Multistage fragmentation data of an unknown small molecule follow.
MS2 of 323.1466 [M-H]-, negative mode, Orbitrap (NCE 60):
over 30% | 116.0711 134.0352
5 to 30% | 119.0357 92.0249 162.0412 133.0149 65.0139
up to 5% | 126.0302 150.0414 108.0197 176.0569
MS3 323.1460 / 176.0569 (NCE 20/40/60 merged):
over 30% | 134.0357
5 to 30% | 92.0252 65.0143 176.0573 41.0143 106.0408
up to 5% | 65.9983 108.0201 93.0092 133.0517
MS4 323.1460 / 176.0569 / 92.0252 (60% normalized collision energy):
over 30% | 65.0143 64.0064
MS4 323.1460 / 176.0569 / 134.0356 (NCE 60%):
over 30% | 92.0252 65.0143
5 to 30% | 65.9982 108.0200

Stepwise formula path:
C13H19N6O4-, minus C6H13NO3 gives C7H6N5O-, minus CH2N2 gives C6H4N3O-
FORMULA	C13H20N6O4
CLASS	Organic acids and derivatives > Carboxylic acids and derivatives > Amino acids, peptides, and analogues
SMILES	CC(C)C(N)C(=O)OCCOCn1cnc2c(=O)nc(N)[nH]c21
NAME	Valacyclovir
